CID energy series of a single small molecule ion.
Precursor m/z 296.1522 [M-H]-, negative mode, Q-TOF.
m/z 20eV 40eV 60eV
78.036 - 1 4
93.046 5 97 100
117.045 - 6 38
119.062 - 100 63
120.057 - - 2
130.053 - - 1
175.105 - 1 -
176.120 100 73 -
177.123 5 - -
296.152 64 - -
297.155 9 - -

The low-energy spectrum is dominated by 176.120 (C10H14N3-), the high-energy spectrum by 93.046 (C5H5N2-).
Q: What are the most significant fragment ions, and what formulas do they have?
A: 176.120 C10H14N3-, 119.062 C7H7N2-, 117.045 C7H5N2-, 93.046 C5H5N2-
Q: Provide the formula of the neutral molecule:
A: C16H19N5O
Q: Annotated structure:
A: O=C(Nc1ccncc1)N1CCC(Nc2cccnc2)CC1
